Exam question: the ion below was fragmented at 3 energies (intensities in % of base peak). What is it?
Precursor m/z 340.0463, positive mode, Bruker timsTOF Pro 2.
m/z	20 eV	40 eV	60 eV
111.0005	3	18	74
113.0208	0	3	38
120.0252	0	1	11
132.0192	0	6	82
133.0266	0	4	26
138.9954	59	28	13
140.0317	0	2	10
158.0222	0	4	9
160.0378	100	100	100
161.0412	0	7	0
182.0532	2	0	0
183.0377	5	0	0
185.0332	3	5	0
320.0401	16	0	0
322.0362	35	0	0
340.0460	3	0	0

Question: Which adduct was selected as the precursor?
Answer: [M+H]+
Question: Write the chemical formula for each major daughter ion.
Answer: 322.0362 C15H8ClF3N3+, 320.0401 C15H9ClF2N3O+, 160.0378 C7H5F3N+, 133.0266 C6H4F3+
Question: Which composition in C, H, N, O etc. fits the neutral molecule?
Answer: C15H9ClF3N3O
Question: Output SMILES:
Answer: c1cc(Cl)cc(-c2nc(CNc3ccc(F)c(F)c3F)no2)c1
